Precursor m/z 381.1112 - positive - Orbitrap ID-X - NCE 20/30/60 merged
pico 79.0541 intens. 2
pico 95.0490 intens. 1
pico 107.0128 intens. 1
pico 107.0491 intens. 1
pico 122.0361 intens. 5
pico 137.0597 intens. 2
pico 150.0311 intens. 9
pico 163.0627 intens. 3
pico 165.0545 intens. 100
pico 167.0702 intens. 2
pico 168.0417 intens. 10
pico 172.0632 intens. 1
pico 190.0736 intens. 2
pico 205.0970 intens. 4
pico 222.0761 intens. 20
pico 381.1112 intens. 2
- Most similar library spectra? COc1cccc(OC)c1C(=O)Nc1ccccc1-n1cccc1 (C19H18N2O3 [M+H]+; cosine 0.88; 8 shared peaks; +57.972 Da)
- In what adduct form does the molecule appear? [M+H]+
- Determine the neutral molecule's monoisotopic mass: 380.1042
- Formulas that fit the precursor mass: C17H20N2O6S (-0.7 ppm), C9H23F2N6O2PS2 (+2.5 ppm), C10H26ClN4O5PS (-2.8 ppm), C10H23ClFN4O6P (+3.0 ppm), C15H25ClF4S2 (+4.4 ppm); 78 CHNOPSFCl formulas within 5 ppm
- Formula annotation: C17H20N2O6S
- Precursor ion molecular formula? C17H21N2O6S+
- Identify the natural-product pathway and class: Amino acids and Peptides; β-lactams
- 2D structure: COc1cccc(OC)c1C(=O)NC1C(=O)N2C1SC(C)(C)C2C(=O)O
- Identify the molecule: methicillin
